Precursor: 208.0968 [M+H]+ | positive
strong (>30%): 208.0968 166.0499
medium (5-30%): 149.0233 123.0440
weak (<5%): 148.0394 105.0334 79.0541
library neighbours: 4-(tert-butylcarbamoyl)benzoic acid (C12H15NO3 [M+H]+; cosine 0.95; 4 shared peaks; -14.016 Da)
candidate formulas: C11H13NO3 (-0.1 ppm), C9H15F2NS (+0.9 ppm), C5H14N5O2P (+4.9 ppm); 4 CHNOPSFCl formulas within 5 ppm
formula: C11H13NO3
neutral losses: C3H6 (propene) to 166.0499
diagnostic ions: 105.0334 = benzoyl
smiles: CC(C)NC(=O)c1ccc(C(=O)O)cc1
name: N-Isopropylterephthalamic acid
instrument: Orbitrap ID-X
collision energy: NCE 20%
